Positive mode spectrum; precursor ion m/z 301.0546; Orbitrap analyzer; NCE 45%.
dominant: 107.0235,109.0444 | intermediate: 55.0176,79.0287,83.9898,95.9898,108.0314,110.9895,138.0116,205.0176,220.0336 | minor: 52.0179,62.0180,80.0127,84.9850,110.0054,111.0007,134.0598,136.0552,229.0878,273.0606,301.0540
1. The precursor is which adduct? [M+H]+
2. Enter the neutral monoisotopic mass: 300.0481
3. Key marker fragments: 109.0444 = fluorobenzyl
4. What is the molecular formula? C14H9FN4OS
5. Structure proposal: Fc1ccc(Cc2nnc3sc(-c4ccco4)nn23)cc1
